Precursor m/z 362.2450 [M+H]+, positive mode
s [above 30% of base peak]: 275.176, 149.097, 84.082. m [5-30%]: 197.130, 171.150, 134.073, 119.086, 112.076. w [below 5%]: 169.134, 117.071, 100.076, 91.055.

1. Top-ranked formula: C20H31N3O3
2. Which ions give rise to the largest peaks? 275.176 C16H23N2O2+; 149.097 C10H13O+; 84.082 C5H10N+
3. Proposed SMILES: COc1ccc(C)cc1CCNC(=O)N1CCCC1CN1CCOCC1
4. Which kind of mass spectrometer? Bruker timsTOF Pro 2
5. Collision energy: 40 eV
